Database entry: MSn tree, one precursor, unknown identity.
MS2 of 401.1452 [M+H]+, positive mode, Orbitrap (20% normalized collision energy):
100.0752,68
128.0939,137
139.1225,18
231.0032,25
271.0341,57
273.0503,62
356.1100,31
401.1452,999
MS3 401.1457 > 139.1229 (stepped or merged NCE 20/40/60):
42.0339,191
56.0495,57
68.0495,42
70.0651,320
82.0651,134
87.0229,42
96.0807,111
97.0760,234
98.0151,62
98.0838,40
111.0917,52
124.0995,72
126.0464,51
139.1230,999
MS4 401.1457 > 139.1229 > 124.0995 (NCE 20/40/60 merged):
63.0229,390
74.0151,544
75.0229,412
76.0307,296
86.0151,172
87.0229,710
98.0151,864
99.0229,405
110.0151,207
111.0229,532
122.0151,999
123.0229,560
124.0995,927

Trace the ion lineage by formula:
C22H26ClN2OS+ -(C14H11ClOS)-> C8H15N2+ -(CH3)-> C7H12N2+
Formula: C22H25ClN2OS
Class: 1-benzothiopyrans
Name: Zuclopenthixol
Smiles: OCCN1CCN(CCC=C2c3ccccc3Sc3ccc(Cl)cc32)CC1
